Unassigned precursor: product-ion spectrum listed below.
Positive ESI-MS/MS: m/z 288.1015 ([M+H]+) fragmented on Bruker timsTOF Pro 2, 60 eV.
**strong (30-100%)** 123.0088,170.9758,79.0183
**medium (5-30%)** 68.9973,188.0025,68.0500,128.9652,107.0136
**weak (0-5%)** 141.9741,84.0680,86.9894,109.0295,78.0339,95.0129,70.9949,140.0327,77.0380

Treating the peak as [M+H]+ leaves a neutral of 288.1015 - 1.0073 = 287.0942 Da.
How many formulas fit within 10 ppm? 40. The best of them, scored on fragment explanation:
C9H11F2N7O2 0.0 ppm, 80%
C11H17N3O4S +0.9 ppm, 99%
C10H15FN5O2P -1.8 ppm, 89%
C11H15ClFN5O -2.4 ppm, 80%
C11H14FN3O5 +8.6 ppm, 80%
Under C11H17N3O4S, m/z 128.9652 reads as C4HO3S+; under C10H15FN5O2P it has no valid formula.
Consensus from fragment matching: C11H17N3O4S (+0.9 ppm error, RDBE 5).
Peak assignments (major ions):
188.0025 C6H6NO4S+, loss of C5H12N2
170.9758 C6H3O4S+, loss of C5H15N3
141.9741 C5H2O3S+, loss of C6H16N3O
128.9652 C4HO3S+, loss of C7H17N3O
107.0136 C6H3O2+, loss of C5H15N3O2S
84.0680 C4H8N2+, loss of C7H10NO4S
79.0183 C5H3O+, loss of C6H15N3O3S
68.0500 C4H6N+, loss of C7H12N2O4S
Portions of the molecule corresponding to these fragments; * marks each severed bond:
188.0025 *C(=O)c1cc(S(N)(=O)=O)c(C)o1
170.9758 *C(=O)c1cc(S(*)(=O)=O)c(C)o1
141.9741 *c1cc(S(*)(=O)=O)c(C)o1
107.0136 *C(=O)c1cc(*)c(C)o1
It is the C11H17N3O4S compound drawn as Cc1oc(C(=O)N2CCNC(C)C2)cc1S(N)(=O)=O.
